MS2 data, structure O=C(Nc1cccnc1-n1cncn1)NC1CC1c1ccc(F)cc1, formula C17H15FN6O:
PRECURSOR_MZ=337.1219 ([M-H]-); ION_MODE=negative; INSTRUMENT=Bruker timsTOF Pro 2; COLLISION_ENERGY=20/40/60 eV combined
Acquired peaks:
160.063=100 133.052=91 106.042=9
